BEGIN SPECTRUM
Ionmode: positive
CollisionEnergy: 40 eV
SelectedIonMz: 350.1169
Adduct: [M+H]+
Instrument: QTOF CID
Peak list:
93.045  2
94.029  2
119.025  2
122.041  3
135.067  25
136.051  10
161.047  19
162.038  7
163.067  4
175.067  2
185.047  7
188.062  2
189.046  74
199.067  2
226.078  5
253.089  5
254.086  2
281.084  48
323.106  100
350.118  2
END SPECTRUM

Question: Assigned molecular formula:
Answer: C17H12FN7O
Question: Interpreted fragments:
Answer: 281.084 C15H10FN4O+; 253.089 C14H10FN4+; 189.046 C10H6FN2O+; 185.047 C9H5N4O+; 163.067 C9H8FN2+
Question: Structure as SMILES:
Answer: O=C(Nc1ccc(-n2cncn2)nc1)c1cnn(-c2ccccc2F)c1
